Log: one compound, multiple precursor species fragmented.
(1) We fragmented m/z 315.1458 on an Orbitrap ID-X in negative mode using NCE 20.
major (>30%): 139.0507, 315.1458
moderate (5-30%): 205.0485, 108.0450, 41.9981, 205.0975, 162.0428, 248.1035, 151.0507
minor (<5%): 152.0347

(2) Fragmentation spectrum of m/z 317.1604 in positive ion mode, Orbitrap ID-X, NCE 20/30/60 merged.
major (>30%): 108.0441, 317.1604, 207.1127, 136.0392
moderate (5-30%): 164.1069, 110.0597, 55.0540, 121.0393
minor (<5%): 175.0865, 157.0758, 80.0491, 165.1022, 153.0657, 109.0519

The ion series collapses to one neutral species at 316.1531 from 315.1458 as [M-H]-, 316.1531 from 317.1604 as [M+H]+.
Formula	C16H20N4O3
Fragments	from the [M-H]- precursor, 205.0975 C11H13N2O2-; 162.0428 C8H6N2O2-; 139.0507 C6H7N2O2-; 108.0450 C6H6NO-; 41.9981 CNO-
Smiles	CC(C)C(NC(=O)c1cccc(=O)n1C)c1nc(C2CC2)no1
